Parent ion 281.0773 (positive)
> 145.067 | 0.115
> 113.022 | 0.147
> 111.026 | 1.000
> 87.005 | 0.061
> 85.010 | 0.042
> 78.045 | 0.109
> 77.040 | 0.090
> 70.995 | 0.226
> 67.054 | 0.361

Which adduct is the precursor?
[M+H]+
So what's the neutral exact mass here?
280.0704
Predicted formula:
C13H16N2OS2
Peak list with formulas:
111.026 C6H7S+, 85.010 C4H5S+
Sum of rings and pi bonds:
7
Top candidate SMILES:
Cc1ccsc1CNC(=O)NCc1sccc1C
What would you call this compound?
1,3-bis[(3-methylthiophen-2-yl)methyl]urea
Instrument:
Bruker timsTOF Pro 2
Collision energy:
60 eV
Collision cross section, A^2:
236.7
